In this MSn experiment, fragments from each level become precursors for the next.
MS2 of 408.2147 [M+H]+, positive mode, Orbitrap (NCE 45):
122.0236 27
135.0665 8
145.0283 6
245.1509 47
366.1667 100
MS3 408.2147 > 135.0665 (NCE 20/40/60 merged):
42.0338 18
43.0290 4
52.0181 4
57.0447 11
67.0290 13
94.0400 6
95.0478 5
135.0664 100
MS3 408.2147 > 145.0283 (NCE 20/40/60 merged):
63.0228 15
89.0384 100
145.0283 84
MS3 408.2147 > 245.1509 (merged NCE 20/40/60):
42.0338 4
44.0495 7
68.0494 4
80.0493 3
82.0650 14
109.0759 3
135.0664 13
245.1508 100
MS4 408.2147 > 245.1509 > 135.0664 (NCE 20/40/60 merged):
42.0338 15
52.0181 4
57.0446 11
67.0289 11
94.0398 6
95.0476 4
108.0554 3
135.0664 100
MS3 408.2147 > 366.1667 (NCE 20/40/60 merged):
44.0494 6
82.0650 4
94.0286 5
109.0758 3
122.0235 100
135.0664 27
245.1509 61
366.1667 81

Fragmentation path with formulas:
C21H26N7O2+ -(C15H19N3O2)-> C6H7N4+
C21H26N7O2+ -(C12H21N7)-> C9H5O2+
C21H26N7O2+ -(C9H9NO2)-> C12H17N6+ -(C6H10N2)-> C6H7N4+
C21H26N7O2+ -(C3H6)-> C18H20N7O2+
Question: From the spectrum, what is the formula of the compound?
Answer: C21H25N7O2
Question: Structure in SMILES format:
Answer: Cc1nnc2ccc(N3CC4CN(C(=O)c5ccc(OC(C)C)nc5)CC4C3)nn12
